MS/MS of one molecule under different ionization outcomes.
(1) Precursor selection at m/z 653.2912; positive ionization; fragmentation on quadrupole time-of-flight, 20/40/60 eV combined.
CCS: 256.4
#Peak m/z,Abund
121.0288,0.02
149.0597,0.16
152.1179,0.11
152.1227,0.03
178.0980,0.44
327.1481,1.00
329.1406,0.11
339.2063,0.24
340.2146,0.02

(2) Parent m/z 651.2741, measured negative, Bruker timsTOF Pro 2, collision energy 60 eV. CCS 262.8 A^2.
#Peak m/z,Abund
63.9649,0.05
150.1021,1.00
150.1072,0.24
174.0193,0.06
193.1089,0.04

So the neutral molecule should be 326.1420 from 653.2912 as [2M+H]+, 326.1407 from 651.2741 as [2M-H]-.
Q: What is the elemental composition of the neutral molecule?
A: C14H22N4O3S
Q: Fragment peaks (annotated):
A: from the [2M+H]+ precursor, 327.1481 C14H23N4O3S+, 178.0980 C9H12N3O+, 152.1179 C8H14N3+
Q: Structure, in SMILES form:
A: CC1(NC(=O)Nc2ccc(C(C)(C)C)nn2)CCS(=O)(=O)C1
Q: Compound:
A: 1-(6-tert-butylpyridazin-3-yl)-3-(3-methyl-1,1-dioxo-1lambda6-thiolan-3-yl)urea
